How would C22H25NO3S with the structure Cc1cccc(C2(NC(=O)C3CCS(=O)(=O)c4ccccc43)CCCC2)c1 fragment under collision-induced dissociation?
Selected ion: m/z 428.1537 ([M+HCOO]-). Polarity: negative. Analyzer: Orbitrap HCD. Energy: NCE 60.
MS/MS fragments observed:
- LARGE (> 30 %): 44.998 / 181.033 / 117.071 / 63.962
